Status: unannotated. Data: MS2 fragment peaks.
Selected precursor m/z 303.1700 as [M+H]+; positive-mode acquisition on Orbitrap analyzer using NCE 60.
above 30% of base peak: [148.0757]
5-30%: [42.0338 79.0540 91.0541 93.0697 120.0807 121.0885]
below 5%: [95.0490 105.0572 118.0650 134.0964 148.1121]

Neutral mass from [M+H]+: 303.1700 - 1.0073 = 302.1627 Da.
Note: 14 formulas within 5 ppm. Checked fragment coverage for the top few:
C17H22N2O3 -1.1 ppm, 100%
C11H23N6O2P +2.4 ppm, 100%
C10H22N8OS -3.3 ppm, 100%
Fragment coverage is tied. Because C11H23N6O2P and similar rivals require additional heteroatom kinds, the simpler C17H22N2O3 is chosen (-1.1 ppm; RDBE 8).
Identify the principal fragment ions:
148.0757 C9H10NO+, loss of C8H13NO2
121.0885 C8H11N+, loss of C9H12NO3
120.0807 C8H10N+, loss of C9H13NO3
105.0572 C7H7N+, loss of C10H16NO3
95.0490 C6H7O+, loss of C11H16N2O2
93.0697 C7H9+, loss of C10H14N2O3
91.0541 C7H7+, loss of C10H16N2O3
79.0540 C6H7+, loss of C11H16N2O3
42.0338 C2H4N+, loss of C15H19NO3
Cleavage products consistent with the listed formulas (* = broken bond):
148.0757 *C(=O)c1ccc(N(C)C)cc1
121.0885 *c1ccc(N(C)C)cc1
120.0807 *c1ccc(N(C)C)cc1
93.0697 *C=CC(C)=CC(*)C
Predicted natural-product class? Polyketides > Linear polyketides > Open-chain polyketides
In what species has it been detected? Streptomyces hygroscopicus, Streptomyces venezuelae and others
Thus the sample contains trichostatin A (C17H22N2O3), drawn as CN(C)c1ccc(C(=O)C(C)C=C(C)C=CC(=O)NO)cc1.
